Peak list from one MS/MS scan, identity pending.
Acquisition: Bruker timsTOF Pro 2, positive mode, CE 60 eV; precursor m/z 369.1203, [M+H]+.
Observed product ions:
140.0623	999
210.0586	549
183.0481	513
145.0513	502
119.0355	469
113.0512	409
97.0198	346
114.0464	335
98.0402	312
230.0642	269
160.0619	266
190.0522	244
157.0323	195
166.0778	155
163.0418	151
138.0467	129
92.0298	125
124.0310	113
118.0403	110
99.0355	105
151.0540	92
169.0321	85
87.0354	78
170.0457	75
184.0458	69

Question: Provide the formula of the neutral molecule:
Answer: C14H12F4N8
Question: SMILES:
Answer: Fc1cnc(N2CCN(c3nc(C(F)(F)F)nc4[nH]cnc34)CC2)nc1
